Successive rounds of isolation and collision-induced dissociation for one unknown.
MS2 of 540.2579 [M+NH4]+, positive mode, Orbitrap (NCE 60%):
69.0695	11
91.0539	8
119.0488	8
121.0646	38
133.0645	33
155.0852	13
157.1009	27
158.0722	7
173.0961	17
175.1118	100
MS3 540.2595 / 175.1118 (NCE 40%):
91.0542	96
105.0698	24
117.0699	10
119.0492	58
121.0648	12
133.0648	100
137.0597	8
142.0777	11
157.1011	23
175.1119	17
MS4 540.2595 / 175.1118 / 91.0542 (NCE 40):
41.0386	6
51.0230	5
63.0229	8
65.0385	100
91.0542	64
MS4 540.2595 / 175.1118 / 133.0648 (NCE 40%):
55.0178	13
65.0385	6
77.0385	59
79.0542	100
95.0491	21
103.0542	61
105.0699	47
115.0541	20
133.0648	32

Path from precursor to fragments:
C30H38NO8+, minus C18H23NO7 gives C12H15O+, minus C5H8O gives C7H7+
C30H38NO8+, minus C18H23NO7 gives C12H15O+, minus C3H6 gives C9H9O+
{"formula": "C30H34O8", "class": "Benzenediols", "smiles": "COC(=O)C1(Cc2ccc(O)c(CC=C(C)C)c2)OC(=O)C(OC)=C1c1cc(O)c(O)c(CC=C(C)C)c1"}
